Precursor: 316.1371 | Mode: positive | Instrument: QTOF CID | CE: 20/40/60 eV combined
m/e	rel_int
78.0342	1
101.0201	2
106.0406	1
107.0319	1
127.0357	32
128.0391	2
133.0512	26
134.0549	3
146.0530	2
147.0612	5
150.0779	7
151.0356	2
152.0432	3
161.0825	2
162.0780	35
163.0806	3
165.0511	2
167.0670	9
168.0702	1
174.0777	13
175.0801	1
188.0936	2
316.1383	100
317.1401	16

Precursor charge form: [M+H]+. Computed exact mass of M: 315.1296. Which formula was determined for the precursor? C16H16F2N5+. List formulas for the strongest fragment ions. 174.0777 C8H8N5+; 167.0670 C10H9F2+; 162.0780 C7H8N5+; 133.0512 C6H5N4+; 127.0357 C7H5F2+. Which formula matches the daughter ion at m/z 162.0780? C7H8N5+. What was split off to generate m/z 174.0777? C8H8F2. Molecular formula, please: C16H15F2N5. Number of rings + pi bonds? 11. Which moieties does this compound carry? aniline nitrogen, benzene ring, pyrazole, pyrimidine, aryl fluoride. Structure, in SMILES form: c12cnn(C)c1ncnc2N1CC(Cc2ccc(F)c(F)c2)C1.
